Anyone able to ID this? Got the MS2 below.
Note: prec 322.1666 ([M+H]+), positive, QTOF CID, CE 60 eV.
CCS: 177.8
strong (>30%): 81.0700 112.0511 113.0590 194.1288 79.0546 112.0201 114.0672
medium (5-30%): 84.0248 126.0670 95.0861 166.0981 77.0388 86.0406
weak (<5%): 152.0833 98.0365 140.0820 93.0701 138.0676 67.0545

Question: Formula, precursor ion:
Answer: C15H21FN5O2+
Question: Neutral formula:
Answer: C15H20FN5O2
Question: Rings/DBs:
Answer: 8
Question: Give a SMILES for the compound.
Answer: Cn1c(CC2CCCCC2NC(=O)c2cc(F)c[nH]2)n[nH]c1=O
